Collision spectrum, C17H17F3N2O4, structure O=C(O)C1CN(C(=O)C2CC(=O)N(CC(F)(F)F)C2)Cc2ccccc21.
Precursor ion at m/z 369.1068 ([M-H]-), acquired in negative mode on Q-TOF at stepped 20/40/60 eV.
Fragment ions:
325.118|48, 305.111|8, 214.086|100,
196.075|3, 171.081|7, 158.062|3,
130.065|5, 103.996|3, 98.022|3,
96.009|7
Ion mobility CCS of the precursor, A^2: 250.2
